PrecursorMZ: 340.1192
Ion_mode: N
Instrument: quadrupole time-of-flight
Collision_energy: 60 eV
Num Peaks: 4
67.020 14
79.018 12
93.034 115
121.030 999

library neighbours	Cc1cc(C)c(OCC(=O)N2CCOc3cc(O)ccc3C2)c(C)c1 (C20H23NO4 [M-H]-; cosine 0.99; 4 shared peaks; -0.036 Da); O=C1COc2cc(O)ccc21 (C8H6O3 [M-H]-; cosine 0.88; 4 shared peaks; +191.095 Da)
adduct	[M-H]-
candidate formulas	C19H19NO5 (+0.5 ppm), C11H20F5NO5 (+0.9 ppm), C18H20N3O2P (-8.3 ppm); 61 CHNOPSFCl formulas within 10 ppm
formula	C19H19NO5
groups	carboxylic acid; amide; phenol; benzene ring
smiles	N1(C(=O)CCc2ccccc2C(=O)O)CCOc2cc(O)ccc2C1
